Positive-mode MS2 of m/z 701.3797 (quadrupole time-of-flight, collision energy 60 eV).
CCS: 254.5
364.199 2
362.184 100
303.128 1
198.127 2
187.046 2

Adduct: [2M+Na]+
Formula: C20H25N3O2
Fragments: 362.184 C20H25N3NaO2+
Smiles: COc1ccc(CNC(=O)N2CCCC(C)(c3ccccc3)C2)cn1
